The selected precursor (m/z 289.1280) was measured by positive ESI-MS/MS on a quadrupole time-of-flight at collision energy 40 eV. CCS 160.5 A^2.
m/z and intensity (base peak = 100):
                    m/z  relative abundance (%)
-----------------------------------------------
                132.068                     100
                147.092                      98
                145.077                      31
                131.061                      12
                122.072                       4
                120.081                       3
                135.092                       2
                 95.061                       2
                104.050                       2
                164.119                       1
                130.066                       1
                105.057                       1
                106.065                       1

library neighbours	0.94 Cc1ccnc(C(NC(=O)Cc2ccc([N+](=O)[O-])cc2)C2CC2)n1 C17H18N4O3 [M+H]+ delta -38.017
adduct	[M+H]+
candidate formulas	C8H21ClN4O5 (+2.3 ppm), C12H15F3N4O (+3.2 ppm), C7H22ClN6O2P (-8.0 ppm), C9H19F3N4OS (-8.5 ppm); 31 CHNOPSFCl formulas within 10 ppm
formula	C12H15F3N4O
fragments	147.092 C9H11N2+; 145.077 C9H9N2+; 132.068 C8H8N2+
smiles	Cc1ccnc(C(NC(=O)NCC(F)(F)F)C2CC2)n1
